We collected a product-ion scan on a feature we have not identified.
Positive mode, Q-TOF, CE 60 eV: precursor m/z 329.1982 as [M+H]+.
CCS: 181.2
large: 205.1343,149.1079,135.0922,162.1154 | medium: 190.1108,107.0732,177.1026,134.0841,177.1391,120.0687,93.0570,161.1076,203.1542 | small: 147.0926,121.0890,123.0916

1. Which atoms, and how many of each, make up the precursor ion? C18H25N4O2+
2. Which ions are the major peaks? 205.1343 C12H17N2O+; 190.1108 C11H14N2O+; 162.1154 C10H14N2+; 149.1079 C9H13N2+; 135.0922 C8H11N2+
3. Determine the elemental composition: C18H24N4O2
4. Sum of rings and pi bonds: 9
5. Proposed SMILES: CCc1cc(N2CCCC(O)(Cc3nc(C4CC4)no3)C2)ccn1
